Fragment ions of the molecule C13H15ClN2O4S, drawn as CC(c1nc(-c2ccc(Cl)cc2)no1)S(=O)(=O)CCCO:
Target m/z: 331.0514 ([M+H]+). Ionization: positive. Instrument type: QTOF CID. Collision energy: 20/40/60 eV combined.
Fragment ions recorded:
m/z (Th): 69.070; 97.065; 107.016; 111.000; 118.052; 118.980; 123.011; 125.003; 126.011; 152.013; 153.021; 161.027; 179.036
I: 12; 7; 8; 27; 7; 18; 11; 8; 5; 24; 100; 41; 6
Ion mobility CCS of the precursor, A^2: 172.7
